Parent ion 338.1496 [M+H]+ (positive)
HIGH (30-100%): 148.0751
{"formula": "C19H19N3O3", "fragments": "148.0751 C9H10NO+", "smiles": "COc1cc(-c2noc(C3NCCOc4ccccc43)n2)ccc1C", "instrument": "Orbitrap ID-X", "collision_energy": "NCE 15%"}
